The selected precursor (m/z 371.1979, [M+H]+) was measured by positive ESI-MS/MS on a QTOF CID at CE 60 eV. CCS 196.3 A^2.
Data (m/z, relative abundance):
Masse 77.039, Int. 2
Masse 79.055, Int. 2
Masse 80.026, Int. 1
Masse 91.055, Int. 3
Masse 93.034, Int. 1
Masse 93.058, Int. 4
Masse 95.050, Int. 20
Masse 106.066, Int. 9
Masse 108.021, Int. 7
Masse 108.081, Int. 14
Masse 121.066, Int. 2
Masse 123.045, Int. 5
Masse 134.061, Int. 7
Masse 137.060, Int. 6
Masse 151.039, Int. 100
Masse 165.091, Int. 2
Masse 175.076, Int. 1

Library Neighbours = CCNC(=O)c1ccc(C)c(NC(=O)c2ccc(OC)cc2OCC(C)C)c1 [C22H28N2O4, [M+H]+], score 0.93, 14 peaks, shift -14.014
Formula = C21H26N2O4
Smiles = CCCOc1cc(OC)ccc1C(=O)Nc1cc(C(=O)NCC)ccc1C
